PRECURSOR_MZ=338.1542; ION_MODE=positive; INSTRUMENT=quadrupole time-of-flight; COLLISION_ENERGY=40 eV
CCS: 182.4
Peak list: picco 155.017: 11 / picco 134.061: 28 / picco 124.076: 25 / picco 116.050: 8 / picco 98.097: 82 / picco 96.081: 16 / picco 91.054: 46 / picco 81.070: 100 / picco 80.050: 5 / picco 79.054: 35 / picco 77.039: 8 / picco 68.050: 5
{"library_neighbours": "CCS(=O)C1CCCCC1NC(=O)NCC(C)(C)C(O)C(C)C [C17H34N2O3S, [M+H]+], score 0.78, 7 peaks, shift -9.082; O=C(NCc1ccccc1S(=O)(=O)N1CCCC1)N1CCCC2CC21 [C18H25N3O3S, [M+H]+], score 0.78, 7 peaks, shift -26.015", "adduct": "[M+H]+", "neutral_mass": "337.1460", "formula": "C16H23N3O3S", "fragments": "98.097 C6H12N+; 91.054 C7H7+; 81.070 C6H9+", "smiles": "CCNS(=O)(=O)c1cccc(CNC(=O)N2CC3CCC3C2)c1"}
